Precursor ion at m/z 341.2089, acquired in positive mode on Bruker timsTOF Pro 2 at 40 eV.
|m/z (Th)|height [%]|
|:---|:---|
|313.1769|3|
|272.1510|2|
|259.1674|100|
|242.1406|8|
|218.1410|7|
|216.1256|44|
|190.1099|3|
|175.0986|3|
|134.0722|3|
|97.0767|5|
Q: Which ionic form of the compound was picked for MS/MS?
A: [M+H]+
Q: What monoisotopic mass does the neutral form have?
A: 340.2012
Q: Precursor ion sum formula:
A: C18H25N6O+
Q: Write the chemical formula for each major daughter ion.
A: 313.1769 C16H21N6O+; 259.1674 C13H19N6+; 242.1406 C13H16N5+; 218.1410 C11H16N5+; 216.1256 C11H14N5+; 190.1099 C9H12N5+; 175.0986 C9H11N4+; 97.0767 C5H9N2+
Q: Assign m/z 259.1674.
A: C13H19N6+
Q: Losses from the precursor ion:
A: C2H4 (ethylene) to 313.1769
Q: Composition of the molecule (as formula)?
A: C18H24N6O
Q: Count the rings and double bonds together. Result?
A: 10
Q: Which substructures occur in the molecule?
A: amide, aniline nitrogen, piperazine, pyrazole
Q: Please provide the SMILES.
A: Cc1cc(C)n(-c2ccc(N3CCN(C(=O)C4CCC4)CC3)nn2)n1
Q: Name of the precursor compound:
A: 3-(4-cyclobutanecarbonylpiperazin-1-yl)-6-(3,5-dimethyl-1H-pyrazol-1-yl)pyridazine
